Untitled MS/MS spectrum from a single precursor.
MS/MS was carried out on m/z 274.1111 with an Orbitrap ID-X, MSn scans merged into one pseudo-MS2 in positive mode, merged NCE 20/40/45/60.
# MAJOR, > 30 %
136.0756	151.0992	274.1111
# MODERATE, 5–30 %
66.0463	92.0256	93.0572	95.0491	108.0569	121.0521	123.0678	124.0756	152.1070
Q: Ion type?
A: [M+H]+
Q: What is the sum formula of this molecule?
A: C12H19NO4S
Q: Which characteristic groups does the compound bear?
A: methoxy; aniline nitrogen; sulfonic acid; benzene ring
Q: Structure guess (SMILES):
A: CCN(CCCS(=O)(=O)O)c1cccc(OC)c1
